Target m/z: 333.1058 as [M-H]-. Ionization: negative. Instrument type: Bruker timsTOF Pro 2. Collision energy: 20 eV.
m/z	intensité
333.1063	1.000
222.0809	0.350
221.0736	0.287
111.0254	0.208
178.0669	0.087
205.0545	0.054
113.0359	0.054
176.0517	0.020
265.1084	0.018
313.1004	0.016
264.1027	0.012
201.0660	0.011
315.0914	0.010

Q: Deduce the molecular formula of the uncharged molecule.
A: C17H16F2N2O3
Q: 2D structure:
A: c1(F)ccc(C(=O)NC(C)C(N)=O)cc1COc1ccc(F)cc1
